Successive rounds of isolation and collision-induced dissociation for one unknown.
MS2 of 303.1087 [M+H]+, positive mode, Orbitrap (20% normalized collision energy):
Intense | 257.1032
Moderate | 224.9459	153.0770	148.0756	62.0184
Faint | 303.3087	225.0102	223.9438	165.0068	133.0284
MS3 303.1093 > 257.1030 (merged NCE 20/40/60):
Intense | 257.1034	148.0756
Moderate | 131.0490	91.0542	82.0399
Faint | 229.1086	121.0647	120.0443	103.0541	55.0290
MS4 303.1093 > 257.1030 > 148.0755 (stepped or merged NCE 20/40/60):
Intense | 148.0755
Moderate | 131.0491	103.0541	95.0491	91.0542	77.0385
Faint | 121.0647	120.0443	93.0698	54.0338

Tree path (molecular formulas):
C14H15N4O4+ -(CH2O2)-> C13H13N4O2+ -(C4H3N3O)-> C9H10NO+
Question: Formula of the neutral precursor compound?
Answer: C14H14N4O4
Question: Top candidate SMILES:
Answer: O=C(O)C1c2ccccc2OCCN1C(=O)Cn1nccn1
